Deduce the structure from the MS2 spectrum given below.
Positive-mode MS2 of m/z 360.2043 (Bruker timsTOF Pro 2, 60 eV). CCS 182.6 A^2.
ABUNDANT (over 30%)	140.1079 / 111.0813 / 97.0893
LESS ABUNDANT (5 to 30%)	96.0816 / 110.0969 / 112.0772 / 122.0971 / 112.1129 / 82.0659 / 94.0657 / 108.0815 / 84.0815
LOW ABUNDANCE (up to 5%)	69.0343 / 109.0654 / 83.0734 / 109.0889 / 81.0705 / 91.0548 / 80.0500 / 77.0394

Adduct [M+H]+ -> M = 360.2043 - 1.0073 = 359.1970 Da
Q: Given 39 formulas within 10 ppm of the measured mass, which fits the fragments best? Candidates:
C15H26FN5O4 +0.4 ppm, 94%
C18H25N5O3 +3.6 ppm, 94%
C17H29NO7 +7.3 ppm, 94%
C23H25N3O -7.6 ppm, 94%
The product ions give C18H25N5O3 and C17H29NO7 the same support; formula: C18H25N5O3 (+3.6 ppm, RDBE 9).
Product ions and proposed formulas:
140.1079 C8H14NO+, loss of C10H12N4O2
122.0971 C8H12N+, loss of C10H14N4O3
112.0772 C6H10NO+, loss of C12H16N4O2
111.0813 C7H11O+, loss of C11H15N5O2
110.0969 C7H12N+, loss of C11H14N4O3
97.0893 C6H11N+, loss of C12H15N4O3
96.0816 C6H10N+, loss of C12H16N4O3
Interpreted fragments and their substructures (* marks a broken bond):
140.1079 *CN1CCCC2OCCC21
111.0813 *CCCC1OCCC1*
Assigned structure Cc1nc(C#N)c(N2CCN(C(=O)CN3CCCC4OCCC43)CC2)o1; molecular formula C18H25N5O3.
